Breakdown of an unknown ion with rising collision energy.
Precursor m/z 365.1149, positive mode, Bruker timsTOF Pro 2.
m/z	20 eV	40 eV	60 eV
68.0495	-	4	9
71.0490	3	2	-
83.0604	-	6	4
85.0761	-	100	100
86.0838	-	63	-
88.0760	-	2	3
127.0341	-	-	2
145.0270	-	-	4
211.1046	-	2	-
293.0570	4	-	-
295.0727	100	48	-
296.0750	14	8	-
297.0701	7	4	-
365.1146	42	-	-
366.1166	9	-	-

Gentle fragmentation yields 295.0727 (C11H14F3N2O2S+) as the main ion, while stronger fragmentation makes 85.0761 (C4H9N2+) the main ion.
1. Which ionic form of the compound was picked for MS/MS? [M+H]+
2. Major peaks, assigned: 295.0727 C11H14F3N2O2S+; 86.0838 C4H10N2+; 85.0761 C4H9N2+
3. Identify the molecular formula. C15H19F3N2O3S
4. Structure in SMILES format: CC(C)C(=O)N1CCN(S(=O)(=O)c2ccccc2C(F)(F)F)CC1
